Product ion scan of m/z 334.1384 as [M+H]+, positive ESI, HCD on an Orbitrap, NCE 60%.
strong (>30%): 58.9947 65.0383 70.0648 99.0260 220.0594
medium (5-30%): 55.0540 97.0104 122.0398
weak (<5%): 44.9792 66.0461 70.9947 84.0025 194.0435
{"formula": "C17H20FN3OS", "groups": "amide, secondary amine, benzene ring, pyrrolidine, thiazole, aryl fluoride", "smiles": "N(C(=O)C1CCCN1)C(C)c1sc(-c2ccc(F)cc2)nc1C"}
